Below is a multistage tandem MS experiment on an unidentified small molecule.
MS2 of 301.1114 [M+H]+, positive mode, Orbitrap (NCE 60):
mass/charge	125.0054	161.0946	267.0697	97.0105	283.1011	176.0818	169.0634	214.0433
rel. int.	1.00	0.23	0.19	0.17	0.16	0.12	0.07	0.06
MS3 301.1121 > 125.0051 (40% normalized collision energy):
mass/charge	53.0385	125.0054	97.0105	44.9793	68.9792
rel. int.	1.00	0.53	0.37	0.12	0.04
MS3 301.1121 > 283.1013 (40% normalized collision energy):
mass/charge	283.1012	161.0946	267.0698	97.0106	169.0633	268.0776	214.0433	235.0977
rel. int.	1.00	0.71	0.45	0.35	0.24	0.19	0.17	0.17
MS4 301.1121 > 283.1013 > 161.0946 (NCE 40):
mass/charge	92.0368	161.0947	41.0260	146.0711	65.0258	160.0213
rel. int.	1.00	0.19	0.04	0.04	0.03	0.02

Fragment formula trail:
C15H17N4OS+ -(C9H12N4)-> C6H5OS+
C15H17N4OS+ -(H2O)-> C15H15N4S+ -(C6H4NS)-> C9H11N3+
What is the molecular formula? C15H16N4OS
Which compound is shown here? 3-METHYL-N-[2-(PROPAN-2-YL)-[1,2,4]TRIAZOLO[1,5-A]PYRIDIN-8-YL]THIOPHENE-2-CARBOXAMIDE
Can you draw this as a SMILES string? Cc1ccsc1C(=O)Nc1cccn2nc(C(C)C)nc12
